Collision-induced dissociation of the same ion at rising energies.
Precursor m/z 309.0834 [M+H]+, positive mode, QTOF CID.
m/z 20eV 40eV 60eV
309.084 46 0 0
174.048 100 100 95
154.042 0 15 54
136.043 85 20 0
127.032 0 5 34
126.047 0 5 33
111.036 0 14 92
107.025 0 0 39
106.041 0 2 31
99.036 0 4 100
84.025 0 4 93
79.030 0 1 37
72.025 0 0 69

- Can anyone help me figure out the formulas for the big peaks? 174.048 C6H6F2N3O+; 136.043 C4H10NO2S+; 106.041 C5H4N3+; 79.030 C4H3N2+
- Give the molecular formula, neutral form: C10H14F2N4O3S
- SMILES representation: O=C(Nc1cnn(CC(F)F)c1)N1CCS(=O)(=O)CC1
- Best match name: N-[1-(2,2-difluoroethyl)-1H-pyrazol-4-yl]-1,1-dioxo-1lambda6-thiomorpholine-4-carboxamide
